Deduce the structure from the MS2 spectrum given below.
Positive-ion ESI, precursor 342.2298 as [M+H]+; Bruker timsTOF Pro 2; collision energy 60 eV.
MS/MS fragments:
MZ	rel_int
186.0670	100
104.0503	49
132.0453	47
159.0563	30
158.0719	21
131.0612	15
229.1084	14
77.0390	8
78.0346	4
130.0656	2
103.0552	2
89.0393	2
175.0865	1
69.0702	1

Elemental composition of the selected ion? C19H28N5O+
MS2 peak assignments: 229.1084 C12H13N4O+, 186.0670 C10H8N3O+, 158.0719 C9H8N3+, 104.0503 C7H6N+, 77.0390 C6H5+
Molecular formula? C19H27N5O
Proposed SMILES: Cc1cc(-n2cncn2)ccc1C(=O)N(CCN(C)C)C1CCCC1
